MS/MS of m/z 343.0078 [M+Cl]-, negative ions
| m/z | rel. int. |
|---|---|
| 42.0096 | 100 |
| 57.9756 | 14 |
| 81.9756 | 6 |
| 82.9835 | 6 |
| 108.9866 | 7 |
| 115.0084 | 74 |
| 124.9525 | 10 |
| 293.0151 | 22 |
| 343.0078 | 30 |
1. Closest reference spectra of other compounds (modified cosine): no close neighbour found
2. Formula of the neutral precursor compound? C8H8N10S2
3. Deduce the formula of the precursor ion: C8H8ClN10S2-
4. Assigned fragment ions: 293.0151 C7H5N10S2-, 115.0084 C2H3N4S-, 108.9866 C4HN2S-
5. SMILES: Cn1nnnc1Sc1ccc(Sc2nnnn2C)nn1
6. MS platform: Orbitrap ID-X, MSn scans merged into one pseudo-MS2
7. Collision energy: NCE 15/20/40/60 merged
